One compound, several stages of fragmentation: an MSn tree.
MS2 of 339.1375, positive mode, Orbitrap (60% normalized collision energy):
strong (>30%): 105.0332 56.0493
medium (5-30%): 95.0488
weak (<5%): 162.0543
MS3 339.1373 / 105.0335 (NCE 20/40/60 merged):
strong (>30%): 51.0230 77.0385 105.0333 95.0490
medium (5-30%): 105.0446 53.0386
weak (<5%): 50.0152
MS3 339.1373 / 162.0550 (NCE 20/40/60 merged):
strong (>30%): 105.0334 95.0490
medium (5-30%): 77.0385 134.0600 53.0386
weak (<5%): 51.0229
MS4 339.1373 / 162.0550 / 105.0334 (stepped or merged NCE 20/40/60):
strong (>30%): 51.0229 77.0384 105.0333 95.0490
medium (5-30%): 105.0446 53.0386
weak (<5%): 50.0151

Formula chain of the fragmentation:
C16H23N2O4S+, minus C9H18N2O3S gives C7H5O+
C16H23N2O4S+, minus C7H15NO2S gives C9H8NO2+, minus C2H3NO gives C7H5O+
Q: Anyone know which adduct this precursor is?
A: [M+H]+
Q: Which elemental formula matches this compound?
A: C16H22N2O4S
Q: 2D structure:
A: CC(C)CS(=O)(=O)C1CN(C(=O)CNC(=O)c2ccccc2)C1
